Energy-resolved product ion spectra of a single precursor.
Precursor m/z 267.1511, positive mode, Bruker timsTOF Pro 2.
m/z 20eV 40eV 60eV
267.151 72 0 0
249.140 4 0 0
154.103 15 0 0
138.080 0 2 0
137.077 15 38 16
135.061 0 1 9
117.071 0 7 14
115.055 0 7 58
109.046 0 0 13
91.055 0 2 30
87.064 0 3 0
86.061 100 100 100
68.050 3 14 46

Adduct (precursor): [M+H]+
Fragment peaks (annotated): 154.103 C9H13FN+; 137.077 C9H10F+; 109.046 C7H6F+; 86.061 C4H8NO+; 68.050 C4H6N+
Best-fit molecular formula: C14H19FN2O2
Proposed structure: Cc1cc(F)ccc1CCNC(=O)C1CC(O)CN1
